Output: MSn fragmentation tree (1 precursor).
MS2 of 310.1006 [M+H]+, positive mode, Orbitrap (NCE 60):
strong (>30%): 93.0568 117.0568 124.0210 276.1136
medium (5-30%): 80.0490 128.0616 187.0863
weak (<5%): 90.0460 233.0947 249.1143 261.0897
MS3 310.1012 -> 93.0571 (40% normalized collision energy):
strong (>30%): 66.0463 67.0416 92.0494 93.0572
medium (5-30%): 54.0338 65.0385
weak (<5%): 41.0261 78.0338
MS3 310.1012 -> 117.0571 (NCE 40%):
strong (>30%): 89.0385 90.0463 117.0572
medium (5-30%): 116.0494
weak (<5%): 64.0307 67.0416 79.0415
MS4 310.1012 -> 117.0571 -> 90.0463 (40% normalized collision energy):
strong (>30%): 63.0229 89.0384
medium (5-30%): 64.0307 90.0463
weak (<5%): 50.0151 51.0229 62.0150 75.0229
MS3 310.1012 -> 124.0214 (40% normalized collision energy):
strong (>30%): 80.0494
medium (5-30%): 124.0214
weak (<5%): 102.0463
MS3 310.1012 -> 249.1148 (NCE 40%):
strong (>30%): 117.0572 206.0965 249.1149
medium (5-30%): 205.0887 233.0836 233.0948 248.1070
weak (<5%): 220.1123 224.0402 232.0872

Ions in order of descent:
C17H16N3OS+ -(C11H9N2OS)-> C6H7N+
C17H16N3OS+ -(C11H10N2O)-> C6H6NS+
Q: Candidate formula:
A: C17H15N3OS
Q: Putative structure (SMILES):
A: COc1cccc(-c2ccc(SCc3ccncc3)nn2)c1
